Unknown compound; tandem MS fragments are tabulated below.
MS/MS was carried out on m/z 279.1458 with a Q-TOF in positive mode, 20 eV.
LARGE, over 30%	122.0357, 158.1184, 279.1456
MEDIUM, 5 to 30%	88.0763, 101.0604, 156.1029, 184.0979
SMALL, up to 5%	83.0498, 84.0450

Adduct [M+H]+ -> M = 279.1458 - 1.0073 = 278.1385 Da
Entry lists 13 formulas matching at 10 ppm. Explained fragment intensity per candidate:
C10H19FN4O4 -1.8 ppm, 100%
C13H18N4O3 +2.3 ppm, 100%
C11H23N2O4P -3.7 ppm, 100%
C12H23ClN2O3 -4.3 ppm, 93%
C10H22N4O3S -9.8 ppm, 65%
Parsimony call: C13H18N4O3 (+2.3 ppm, RDBE 7) beats C10H19FN4O4, which covers the fragments equally but needs more heteroatom kinds.
Can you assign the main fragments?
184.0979 C9H14NO3+, loss of C4H5N3
158.1184 C8H16NO2+, loss of C5H3N3O
156.1029 C8H14NO2+, loss of C5H5N3O
122.0357 C5H4N3O+, loss of C8H15NO2
101.0604 C5H9O2+, loss of C8H10N4O
88.0763 C4H10NO+, loss of C9H9N3O2
83.0498 C5H7O+, loss of C8H12N4O2
Best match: CC1CN(C(=O)Nc2cccnn2)CC2(CCOC2)O1 [C13H18N4O3]
